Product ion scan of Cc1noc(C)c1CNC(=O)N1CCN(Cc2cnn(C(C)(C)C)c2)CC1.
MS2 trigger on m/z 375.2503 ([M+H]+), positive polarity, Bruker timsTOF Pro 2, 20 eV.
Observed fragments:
137.1087 999
81.0468 269
79.0304 132
140.0349 74
